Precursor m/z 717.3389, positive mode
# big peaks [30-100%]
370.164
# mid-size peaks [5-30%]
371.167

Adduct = [2M+Na]+
Formula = C20H21N5O
Fragments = 370.164 C20H21N5NaO+
Instrument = Bruker timsTOF Pro 2
Collision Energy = 20 eV
Ccs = 275.0
